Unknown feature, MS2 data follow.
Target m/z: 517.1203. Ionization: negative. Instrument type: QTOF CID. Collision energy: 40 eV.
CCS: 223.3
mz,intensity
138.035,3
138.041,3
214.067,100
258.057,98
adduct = [2M-H]-
formula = C14H10FNO3
name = 3-(4-fluorobenzamido)benzoic acid
smiles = O=C(O)c1cccc(NC(=O)c2ccc(F)cc2)c1
